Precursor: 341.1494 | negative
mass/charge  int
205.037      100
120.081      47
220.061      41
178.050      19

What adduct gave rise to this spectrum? [M-H]-
Uncharged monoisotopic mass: 342.1580
Predicted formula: C19H22N2O4
Major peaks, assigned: 220.061 C11H10NO4-, 205.037 C10H7NO4-, 178.050 C9H8NO3-, 120.081 C8H10N-
Structural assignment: COc1ccc(C(=O)NCC(=O)Nc2cc(C)cc(C)c2)cc1OC
Which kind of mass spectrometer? Orbitrap ID-X
Collision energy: NCE 30
